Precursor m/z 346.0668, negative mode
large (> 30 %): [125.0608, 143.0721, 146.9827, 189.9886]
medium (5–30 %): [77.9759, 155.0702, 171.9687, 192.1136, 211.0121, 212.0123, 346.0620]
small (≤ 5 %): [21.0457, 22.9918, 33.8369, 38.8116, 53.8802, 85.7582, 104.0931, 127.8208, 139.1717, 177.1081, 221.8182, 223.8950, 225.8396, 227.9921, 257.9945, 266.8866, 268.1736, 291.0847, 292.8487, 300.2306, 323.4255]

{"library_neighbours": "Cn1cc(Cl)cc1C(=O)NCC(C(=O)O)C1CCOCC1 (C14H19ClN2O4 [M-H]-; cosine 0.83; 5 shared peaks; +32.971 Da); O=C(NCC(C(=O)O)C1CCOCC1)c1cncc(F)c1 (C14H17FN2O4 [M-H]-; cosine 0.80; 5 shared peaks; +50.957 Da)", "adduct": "[M-H]-", "candidate_formulas": "C15H16ClF2NO4 (+1.4 ppm), C19H10F5N (+2.1 ppm), C9H17ClF2N5O3P (+4.4 ppm), C13H24Cl2FNS2 (+8.5 ppm), C13H18FN3O3S2 (-9.5 ppm); 99 CHNOPSFCl formulas within 10 ppm", "formula": "C15H16ClF2NO4", "fragments": "189.9886 C7H3ClF2NO-; 155.0702 C8H11O3-; 146.9827 C6H2ClF2-; 143.0721 C7H11O3-; 125.0608 C7H9O2-", "smiles": "O=C(NCC(C(=O)O)C1CCOCC1)c1cc(F)c(F)cc1Cl", "instrument": "Bruker timsTOF Pro 2", "collision_energy": "40 eV", "ccs": "177.3"}
